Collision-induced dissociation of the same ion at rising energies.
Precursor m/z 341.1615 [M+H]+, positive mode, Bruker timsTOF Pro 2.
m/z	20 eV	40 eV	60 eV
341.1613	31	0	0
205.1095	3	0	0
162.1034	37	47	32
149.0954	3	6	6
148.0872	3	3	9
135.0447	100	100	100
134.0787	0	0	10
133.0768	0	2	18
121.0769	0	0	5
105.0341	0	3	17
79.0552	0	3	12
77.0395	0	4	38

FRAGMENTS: 162.1034 C9H12N3+, 135.0447 C8H7O2+, 133.0768 C8H9N2+, 105.0341 C7H5O+, 79.0552 C6H7+, 77.0395 C6H5+
FORMULA: C18H20N4O3
SMILES: Cc1ncc2c(n1)CN(CC(=O)NCc1ccc3c(c1)OCO3)CC2
